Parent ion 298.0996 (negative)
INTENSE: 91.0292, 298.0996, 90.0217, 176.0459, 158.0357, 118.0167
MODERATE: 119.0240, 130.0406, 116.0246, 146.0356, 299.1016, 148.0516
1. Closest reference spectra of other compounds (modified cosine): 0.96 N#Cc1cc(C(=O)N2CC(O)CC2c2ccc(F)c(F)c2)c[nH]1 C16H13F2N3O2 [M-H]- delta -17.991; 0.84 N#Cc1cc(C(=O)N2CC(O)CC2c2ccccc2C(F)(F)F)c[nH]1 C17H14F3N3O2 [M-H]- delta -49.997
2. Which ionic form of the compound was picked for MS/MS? [M-H]-
3. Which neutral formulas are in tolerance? C16H14FN3O2 (-0.4 ppm), C10H22ClN3O3S (-0.5 ppm), C11H17N5O3S (+5.6 ppm), C9H19F2N5S2 (+6.3 ppm), C8H19ClFN7S (-8.8 ppm); 33 CHNOPSFCl formulas within 10 ppm
4. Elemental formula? C16H14FN3O2
5. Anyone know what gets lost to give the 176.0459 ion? C8H7F
6. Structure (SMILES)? N#Cc1cc(C(=O)N2CC(O)CC2c2ccc(F)cc2)c[nH]1
7. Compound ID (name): 4-[2-(4-fluorophenyl)-4-hydroxypyrrolidine-1-carbonyl]-1H-pyrrole-2-carbonitrile
8. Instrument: Bruker timsTOF Pro 2
9. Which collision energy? 40 eV
10. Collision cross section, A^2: 182.3
